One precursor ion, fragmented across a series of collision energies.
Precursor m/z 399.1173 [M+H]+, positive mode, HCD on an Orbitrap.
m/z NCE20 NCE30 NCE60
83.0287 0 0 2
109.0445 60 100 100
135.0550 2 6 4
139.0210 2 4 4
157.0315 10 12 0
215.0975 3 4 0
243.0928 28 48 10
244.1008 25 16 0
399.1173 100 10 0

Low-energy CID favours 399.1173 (C21H20FN2O3S+), whereas high-energy CID favours 109.0445 (C7H6F+).
Elemental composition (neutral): C21H19FN2O3S. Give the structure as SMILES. c1ccc(COc2ccc(C=NNS(=O)(=O)c3ccc(C)cc3)cc2)c(F)c1.
